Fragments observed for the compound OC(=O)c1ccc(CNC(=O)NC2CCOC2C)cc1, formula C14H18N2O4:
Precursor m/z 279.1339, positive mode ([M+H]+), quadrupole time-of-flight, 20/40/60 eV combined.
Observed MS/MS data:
279.1343  90 "C14H19N2O4+" / 195.0772  8 "C9H11N2O3+" / 152.0715  4 "C8H10NO2+" / 135.0450  37 "C8H7O2+" / 107.0501  41 "C7H7O+" / 102.0920  100 "C5H12NO+" / 85.0657  13 "C5H9O+" / 84.0819  35 "C5H10N+" / 77.0399  9 "C6H5+" / 72.0818  4 "C4H10N+"
